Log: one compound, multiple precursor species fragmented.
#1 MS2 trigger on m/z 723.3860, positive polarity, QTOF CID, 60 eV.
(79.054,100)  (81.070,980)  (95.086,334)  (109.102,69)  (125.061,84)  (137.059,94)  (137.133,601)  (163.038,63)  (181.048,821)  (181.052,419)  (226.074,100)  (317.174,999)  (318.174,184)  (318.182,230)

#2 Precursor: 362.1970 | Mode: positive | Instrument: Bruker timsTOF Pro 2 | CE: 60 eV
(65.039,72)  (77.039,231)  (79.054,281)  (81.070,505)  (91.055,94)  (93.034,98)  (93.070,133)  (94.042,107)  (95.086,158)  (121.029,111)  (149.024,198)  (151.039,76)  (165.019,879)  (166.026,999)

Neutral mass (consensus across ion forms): 361.1894 from 723.3860 as [2M+H]+, 361.1897 from 362.1970 as [M+H]+
1. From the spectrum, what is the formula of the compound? C20H27NO5
2. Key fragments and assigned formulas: from the [2M+H]+ precursor, 317.174 C19H25O4+; 181.048 C9H9O4+; 137.133 C10H17+; 95.086 C7H11+; 81.070 C6H9+
3. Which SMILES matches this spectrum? O(CC(N)=O)c1ccc(C(=O)OC2CC3CC(C2C)C3(C)C)cc1OC
